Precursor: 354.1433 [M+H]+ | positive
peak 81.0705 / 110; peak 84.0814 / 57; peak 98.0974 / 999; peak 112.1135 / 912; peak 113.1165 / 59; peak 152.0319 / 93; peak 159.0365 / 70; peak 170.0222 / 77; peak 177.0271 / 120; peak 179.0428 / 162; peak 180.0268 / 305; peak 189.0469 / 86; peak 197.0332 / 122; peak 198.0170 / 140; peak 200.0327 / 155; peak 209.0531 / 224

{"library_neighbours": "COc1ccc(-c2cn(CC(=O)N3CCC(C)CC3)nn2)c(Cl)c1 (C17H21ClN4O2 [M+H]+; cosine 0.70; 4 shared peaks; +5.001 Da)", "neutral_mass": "353.1351", "formula": "C17H18F3N3O2", "fragments": "198.0170 C9H3F3NO+, 197.0332 C9H4F3N2+, 112.1135 C7H14N+, 98.0974 C6H12N+, 84.0814 C5H10N+, 81.0705 C6H9+", "smiles": "CC1CCCN(C(=O)Cn2cnc3c(C(F)(F)F)cccc3c2=O)C1", "name": "3-[2-(3-methylpiperidin-1-yl)-2-oxoethyl]-8-(trifluoromethyl)-3,4-dihydroquinazolin-4-one", "instrument": "Bruker timsTOF Pro 2", "collision_energy": "60 eV", "ccs": "179.3"}
